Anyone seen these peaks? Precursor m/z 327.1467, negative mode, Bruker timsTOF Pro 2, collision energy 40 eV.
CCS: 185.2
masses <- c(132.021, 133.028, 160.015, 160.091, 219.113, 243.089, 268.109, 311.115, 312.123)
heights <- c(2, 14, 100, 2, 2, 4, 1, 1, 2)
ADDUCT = [M-H]-
NEUTRAL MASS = 328.1535
FORMULA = C17H20N4O3
FRAGMENTS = 243.089 C12H11N4O2-; 160.015 C7H2N3O2-; 133.028 C8H5O2-
SMILES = Cc1noc2ncc(NC(=O)C3CCCN(C(=O)C4CC4)C3)cc12
